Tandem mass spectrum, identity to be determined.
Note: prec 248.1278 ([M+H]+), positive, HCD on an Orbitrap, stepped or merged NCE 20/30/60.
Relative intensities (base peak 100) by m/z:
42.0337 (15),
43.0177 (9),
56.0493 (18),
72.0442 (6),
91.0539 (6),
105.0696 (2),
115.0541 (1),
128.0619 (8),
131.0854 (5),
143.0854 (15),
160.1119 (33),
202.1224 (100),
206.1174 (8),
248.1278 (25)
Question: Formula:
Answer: C14H17NO3
Question: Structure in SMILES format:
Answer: c1ccc(C2(C(=O)O)CCN(C(C)=O)CC2)cc1
